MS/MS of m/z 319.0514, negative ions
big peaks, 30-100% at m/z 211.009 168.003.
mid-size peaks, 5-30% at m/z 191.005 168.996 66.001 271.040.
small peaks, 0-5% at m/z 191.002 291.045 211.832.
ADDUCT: [M-H]-
FORMULA: C13H10ClFN6O
PRECURSOR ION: C13H9ClFN6O-
SMILES: c1(C(=O)NCc2ncc[nH]2)cn(-c2cccc(Cl)c2F)nn1
INSTRUMENT: Bruker timsTOF Pro 2
COLLISION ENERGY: stepped 20/40 eV
CCS: 172.6
